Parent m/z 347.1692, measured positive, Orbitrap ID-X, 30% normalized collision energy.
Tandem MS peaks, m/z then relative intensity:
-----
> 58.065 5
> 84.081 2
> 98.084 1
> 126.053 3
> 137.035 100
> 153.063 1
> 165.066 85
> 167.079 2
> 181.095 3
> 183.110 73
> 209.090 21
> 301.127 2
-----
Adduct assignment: [M+H]+. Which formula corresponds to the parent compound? C15H21F3N4O2. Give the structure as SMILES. CCOc1ncccc1NC(=O)N1CCN(CC(F)(F)F)C(C)C1.
